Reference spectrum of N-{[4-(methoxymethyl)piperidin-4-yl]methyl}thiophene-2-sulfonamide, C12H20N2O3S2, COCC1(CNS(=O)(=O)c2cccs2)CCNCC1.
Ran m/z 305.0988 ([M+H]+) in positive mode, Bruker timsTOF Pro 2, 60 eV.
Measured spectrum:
79.0553:19[C6H7+] 80.0502:32[C5H6N+] 82.0659:37[C5H8N+] 82.9960:24[C4H3S+] 94.0661:25[C6H8N+] 96.0815:25[C6H10N+] 98.0972:21[C6H12N+] 98.9908:53 108.0814:26[C7H10N+] 110.0970:19[C7H12N+] 125.1084:25[C7H13N2+] 146.9574:100[C4H3O2S2+]
Ion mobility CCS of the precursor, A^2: 167.7
